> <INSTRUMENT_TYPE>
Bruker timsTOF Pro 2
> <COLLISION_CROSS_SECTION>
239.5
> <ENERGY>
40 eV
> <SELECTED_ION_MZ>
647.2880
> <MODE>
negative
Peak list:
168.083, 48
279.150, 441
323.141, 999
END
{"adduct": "[2M-H]-", "formula": "C19H20N2O3", "smiles": "c1(C)nc(-c2ccccc2)ccc1C(=O)N1CCCC(C(=O)O)C1"}
